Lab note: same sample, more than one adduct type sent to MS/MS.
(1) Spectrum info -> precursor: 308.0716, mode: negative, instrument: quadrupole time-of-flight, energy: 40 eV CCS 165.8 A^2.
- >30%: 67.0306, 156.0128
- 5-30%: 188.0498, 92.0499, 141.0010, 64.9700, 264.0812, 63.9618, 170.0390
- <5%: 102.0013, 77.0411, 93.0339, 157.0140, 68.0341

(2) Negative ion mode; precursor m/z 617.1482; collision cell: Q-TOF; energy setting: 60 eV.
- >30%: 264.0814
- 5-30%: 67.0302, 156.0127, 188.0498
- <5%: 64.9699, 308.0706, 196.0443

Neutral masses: 309.0789 from 308.0716 as [M-H]-; 309.0777 from 617.1482 as [2M-H]-.
{"formula": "C13H15N3O4S", "fragments": "from the [M-H]- precursor, 188.0498 C6H10N3O2S-; 156.0128 C6H6NO2S-; 141.0010 C6H5O2S-; 92.0499 C6H6N-; 67.0306 C3H3N2-", "name": "3-{[3-(1H-pyrazol-1-yl)propyl]sulfamoyl}benzoic acid", "smiles": "O=C(O)c1cccc(S(=O)(=O)NCCCn2cccn2)c1"}
